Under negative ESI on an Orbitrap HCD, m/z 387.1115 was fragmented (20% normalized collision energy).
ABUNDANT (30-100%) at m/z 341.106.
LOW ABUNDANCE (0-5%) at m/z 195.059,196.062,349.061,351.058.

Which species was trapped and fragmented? [M+HCOO]-. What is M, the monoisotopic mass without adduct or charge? 342.1135. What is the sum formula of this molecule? C19H19ClN2O2. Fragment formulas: 341.106 C19H18ClN2O2-. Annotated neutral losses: CH2O2 (formic acid from the adduct) to 341.106. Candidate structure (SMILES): O=C(Nc1ccccc1)c1ccc(Cl)c(NC(=O)C2CCCC2)c1.
